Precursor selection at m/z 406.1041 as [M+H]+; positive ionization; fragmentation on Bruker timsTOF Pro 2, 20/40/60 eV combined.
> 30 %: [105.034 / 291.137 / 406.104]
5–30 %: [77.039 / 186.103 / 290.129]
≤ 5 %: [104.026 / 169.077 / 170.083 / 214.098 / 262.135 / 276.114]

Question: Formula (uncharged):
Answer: C19H17F2N3O3S
Question: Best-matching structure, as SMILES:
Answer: Cc1cc(C)n(-c2cccc(NC(=O)c3ccc(S(=O)(=O)C(F)F)cc3)c2)n1
Question: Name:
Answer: 4-difluoromethanesulfonyl-N-[3-(3,5-dimethyl-1H-pyrazol-1-yl)phenyl]benzamide
